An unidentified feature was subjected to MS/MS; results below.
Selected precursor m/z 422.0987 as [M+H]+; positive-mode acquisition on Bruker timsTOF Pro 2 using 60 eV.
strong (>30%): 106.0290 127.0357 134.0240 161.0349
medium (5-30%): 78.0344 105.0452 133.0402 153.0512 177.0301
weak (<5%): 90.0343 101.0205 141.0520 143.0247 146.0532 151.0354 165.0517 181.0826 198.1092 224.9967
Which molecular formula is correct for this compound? C19H17F2N3O4S
Give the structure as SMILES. O=c1[nH]c(=O)c2cc(S(=O)(=O)N3CCCCC3c3ccc(F)cc3F)ccc2[nH]1
